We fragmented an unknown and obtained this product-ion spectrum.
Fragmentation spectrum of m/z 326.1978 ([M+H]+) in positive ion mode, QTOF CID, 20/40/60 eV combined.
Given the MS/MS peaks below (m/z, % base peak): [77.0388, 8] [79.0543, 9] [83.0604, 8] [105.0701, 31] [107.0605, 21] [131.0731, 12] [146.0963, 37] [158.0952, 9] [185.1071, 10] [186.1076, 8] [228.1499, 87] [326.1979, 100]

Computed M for [M+H]+: 326.1978 - 1.0073 = 325.1905
10 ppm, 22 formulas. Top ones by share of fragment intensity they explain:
C18H23N5O +0.8 ppm, 97%
C15H24FN5O2 -2.7 ppm, 56%
C16H28N3O2P -4.3 ppm, 56%
C18H28FNOS +9.1 ppm, 83%
C15H27N5OS -9.6 ppm, 60%
C18H28FNOS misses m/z 107.0605; C18H23N5O gets it as C6H7N2+.
C18H23N5O (+0.8 ppm, RDBE 10) gives the best fit to the product ions.
Going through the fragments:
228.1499 C14H18N3+, loss of C4H6N2O
185.1071 C12H13N2+, loss of C6H11N3O
107.0605 C6H7N2+, loss of C12H17N3O
105.0701 C8H9+, loss of C10H15N5O
83.0604 C4H7N2+, loss of C14H17N3O
77.0388 C6H5+, loss of C12H19N5O; phenyl
Possible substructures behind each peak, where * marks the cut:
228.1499 *C(C)Nc1cnn(-c2cc(C)ccc2C)c1C
185.1071 *c1cnn(-c2cc(C)ccc2C)c1C
105.0701 *c1cc(C)ccc1C
83.0604 *c1cnn(*)c1C
Identified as CCc1noc(C(C)Nc2cnn(-c3cc(C)ccc3C)c2C)n1 (molecular formula C18H23N5O).
